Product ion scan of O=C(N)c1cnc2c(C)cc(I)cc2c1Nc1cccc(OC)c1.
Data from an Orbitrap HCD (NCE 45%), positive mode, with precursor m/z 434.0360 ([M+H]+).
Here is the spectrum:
big peaks: 290.105
mid-size peaks: 275.081 373.991 417.010
small peaks: 247.086 261.102
